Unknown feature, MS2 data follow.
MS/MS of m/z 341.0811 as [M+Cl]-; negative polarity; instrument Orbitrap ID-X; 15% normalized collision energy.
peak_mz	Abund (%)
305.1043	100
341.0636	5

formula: C17H14N4O2
smiles: CC(=O)c1cccc(NC(=O)c2ccc(-n3cccn3)nc2)c1
